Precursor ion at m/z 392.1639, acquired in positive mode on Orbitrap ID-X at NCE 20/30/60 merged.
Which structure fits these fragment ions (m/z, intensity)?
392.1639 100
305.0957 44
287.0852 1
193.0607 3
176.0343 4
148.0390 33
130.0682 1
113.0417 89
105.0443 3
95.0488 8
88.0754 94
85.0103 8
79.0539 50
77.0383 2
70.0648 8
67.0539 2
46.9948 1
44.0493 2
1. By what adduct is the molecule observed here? [M+H]+
2. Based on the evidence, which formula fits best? C19H25N3O4S
3. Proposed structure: O=C(Cn1c(=O)oc2ccccc21)NCC1(N2CCOCC2)CCSCC1
